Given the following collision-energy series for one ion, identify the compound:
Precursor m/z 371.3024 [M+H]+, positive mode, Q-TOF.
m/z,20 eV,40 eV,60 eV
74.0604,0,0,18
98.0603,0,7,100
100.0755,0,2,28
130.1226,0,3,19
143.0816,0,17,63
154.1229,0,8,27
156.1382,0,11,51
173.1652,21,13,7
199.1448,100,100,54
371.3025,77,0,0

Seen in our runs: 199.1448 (C10H19N2O2+) tops the low-energy scan, 98.0603 (C5H8NO+) tops the high-energy scan.
FRAGMENTS: 199.1448 C10H19N2O2+; 173.1652 C9H21N2O+; 156.1382 C9H18NO+; 154.1229 C9H16NO+; 143.0816 C6H11N2O2+; 130.1226 C7H16NO+; 100.0755 C5H10NO+; 98.0603 C5H8NO+
FORMULA: C19H38N4O3
SMILES: CC(C)CN1CCOC(CNC(=O)NCC2CN(CC(C)C)CCO2)C1
